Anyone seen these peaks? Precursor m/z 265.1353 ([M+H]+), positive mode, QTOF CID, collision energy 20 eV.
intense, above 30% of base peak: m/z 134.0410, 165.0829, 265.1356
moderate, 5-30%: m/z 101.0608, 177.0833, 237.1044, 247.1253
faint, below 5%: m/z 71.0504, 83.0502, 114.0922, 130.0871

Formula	C14H17FN2O2
Smiles	CN(Cc1ccc(F)c(C#N)c1)C1(CO)CCOC1
Name	2-fluoro-5-({[3-(hydroxymethyl)oxolan-3-yl](methyl)amino}methyl)benzonitrile
